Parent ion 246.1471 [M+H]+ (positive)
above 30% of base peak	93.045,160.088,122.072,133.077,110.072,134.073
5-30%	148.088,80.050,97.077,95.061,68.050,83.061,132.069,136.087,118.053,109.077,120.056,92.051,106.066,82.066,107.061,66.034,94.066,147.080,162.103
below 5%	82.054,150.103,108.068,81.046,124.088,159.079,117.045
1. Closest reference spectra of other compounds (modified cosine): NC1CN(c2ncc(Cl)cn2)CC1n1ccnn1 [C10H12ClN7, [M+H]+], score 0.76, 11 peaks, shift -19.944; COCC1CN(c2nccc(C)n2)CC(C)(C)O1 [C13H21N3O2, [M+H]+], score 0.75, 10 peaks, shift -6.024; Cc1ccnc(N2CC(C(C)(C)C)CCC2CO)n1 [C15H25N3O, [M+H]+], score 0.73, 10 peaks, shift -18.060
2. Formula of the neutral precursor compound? C11H15N7
3. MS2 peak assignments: 160.088 C9H10N3+; 122.072 C6H8N3+; 93.045 C5H5N2+
4. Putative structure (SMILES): Cc1cnc(N2CC(N)C(n3ccnn3)C2)nc1
5. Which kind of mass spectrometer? Bruker timsTOF Pro 2
6. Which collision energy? 40 eV
7. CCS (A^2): 153.5
